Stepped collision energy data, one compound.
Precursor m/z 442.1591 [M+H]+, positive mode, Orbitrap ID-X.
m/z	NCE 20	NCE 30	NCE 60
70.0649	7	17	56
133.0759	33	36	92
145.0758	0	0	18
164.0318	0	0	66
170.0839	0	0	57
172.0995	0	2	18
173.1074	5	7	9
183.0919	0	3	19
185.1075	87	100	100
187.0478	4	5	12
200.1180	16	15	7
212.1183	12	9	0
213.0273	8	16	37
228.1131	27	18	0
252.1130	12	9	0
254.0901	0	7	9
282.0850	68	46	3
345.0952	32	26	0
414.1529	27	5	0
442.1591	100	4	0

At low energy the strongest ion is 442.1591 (C21H19F3N7O+), but at high energy 185.1075 (C12H13N2+) outgrows it.
Formula: C21H18F3N7O
Smiles: Cc1ccc2nc(C3CCCN3C(=O)c3cn(-c4ccc(C(F)(F)F)cn4)nn3)[nH]c2c1
